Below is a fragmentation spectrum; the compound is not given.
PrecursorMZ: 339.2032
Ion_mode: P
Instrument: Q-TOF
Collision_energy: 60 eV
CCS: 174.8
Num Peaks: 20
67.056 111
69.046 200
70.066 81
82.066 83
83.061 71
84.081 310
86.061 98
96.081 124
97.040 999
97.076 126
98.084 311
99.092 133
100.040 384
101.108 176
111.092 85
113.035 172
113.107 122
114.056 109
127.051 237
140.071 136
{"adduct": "[M+H]+", "precursor_ion": "C16H27N4O4+", "fragments": "127.051 C5H7N2O2+, 113.035 C4H5N2O2+, 101.108 C5H13N2+, 100.040 C4H6NO2+, 98.084 C5H10N2+, 97.040 C4H5N2O+, 84.081 C5H10N+, 69.046 C3H5N2+", "formula": "C16H26N4O4", "rdbe": "6", "name": "2-[(3-methyl-1,2,4-oxadiazol-5-yl)methoxy]-1-[(2S)-2-methyl-4-(oxan-4-yl)piperazin-1-yl]ethan-1-one", "smiles": "Cc1noc(COCC(=O)N2CCN(C3CCOCC3)CC2C)n1"}
